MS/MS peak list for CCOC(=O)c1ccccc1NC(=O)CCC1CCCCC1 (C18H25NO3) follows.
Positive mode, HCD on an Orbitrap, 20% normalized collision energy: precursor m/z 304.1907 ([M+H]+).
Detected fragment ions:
m/z:93.0698 int:25 ion:C7H9+
m/z:120.0443 int:753 ion:C7H6NO+
m/z:121.1011 int:538 ion:C9H13+
m/z:139.1117 int:71 ion:C9H15O+
m/z:166.0862 int:1000 ion:C9H12NO2+
m/z:191.1066 int:27
m/z:258.1487 int:891 ion:C16H20NO2+
